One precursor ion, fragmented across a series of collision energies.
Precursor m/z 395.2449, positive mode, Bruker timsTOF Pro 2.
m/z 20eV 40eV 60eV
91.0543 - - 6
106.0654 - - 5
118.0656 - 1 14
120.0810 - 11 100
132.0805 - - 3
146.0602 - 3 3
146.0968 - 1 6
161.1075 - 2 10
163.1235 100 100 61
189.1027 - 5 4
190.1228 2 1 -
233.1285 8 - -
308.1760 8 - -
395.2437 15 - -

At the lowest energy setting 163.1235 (C10H15N2+) is the base peak; at the highest, 120.0810 (C8H10N+) is.
Which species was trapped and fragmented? [M+H]+. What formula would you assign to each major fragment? 163.1235 C10H15N2+, 120.0810 C8H10N+, 118.0656 C8H8N+. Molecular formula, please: C23H30N4O2. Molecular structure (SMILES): O=C(NCc1ccc(CN2CCOCC2)cc1)N1CCN(c2ccccc2)CC1. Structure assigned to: N-({4-[(morpholin-4-yl)methyl]phenyl}methyl)-4-phenylpiperazine-1-carboxamide.
